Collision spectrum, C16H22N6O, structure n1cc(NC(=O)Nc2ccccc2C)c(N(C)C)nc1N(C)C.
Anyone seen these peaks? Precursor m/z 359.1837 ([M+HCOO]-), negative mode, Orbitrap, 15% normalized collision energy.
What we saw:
mz,intensity,formula
313.1784,999,C16H21N6O-
106.0660,545,C7H8N-
180.1252,470,C8H14N5-
44.9978,210,
313.1421,22,
